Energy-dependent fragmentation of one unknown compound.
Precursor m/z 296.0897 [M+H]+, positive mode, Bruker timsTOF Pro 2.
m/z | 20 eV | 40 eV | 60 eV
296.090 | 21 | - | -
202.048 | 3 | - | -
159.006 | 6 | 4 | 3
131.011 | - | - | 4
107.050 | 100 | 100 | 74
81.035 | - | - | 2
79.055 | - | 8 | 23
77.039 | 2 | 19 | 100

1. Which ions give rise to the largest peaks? 79.055 C6H7+, 77.039 C6H5+
2. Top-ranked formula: C15H12F3NO2
3. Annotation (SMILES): CN(Cc1cccc(O)c1)C(=O)c1ccc(F)c(F)c1F
